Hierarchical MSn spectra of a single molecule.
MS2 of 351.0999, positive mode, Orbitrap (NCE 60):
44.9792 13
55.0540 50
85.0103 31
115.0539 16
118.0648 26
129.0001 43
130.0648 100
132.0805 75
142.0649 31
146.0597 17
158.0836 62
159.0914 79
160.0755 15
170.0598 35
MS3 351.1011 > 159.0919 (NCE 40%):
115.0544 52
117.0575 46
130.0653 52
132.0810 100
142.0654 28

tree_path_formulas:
C16H19N2O5S+ -(C6H8O5S)-> C10H11N2+
Q: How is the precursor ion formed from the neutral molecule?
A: [M+H]+
Q: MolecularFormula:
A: C16H18N2O5S
Q: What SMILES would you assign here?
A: O=C(NC(Cc1c[nH]c2ccccc12)C(=O)O)C1CCS(=O)(=O)C1
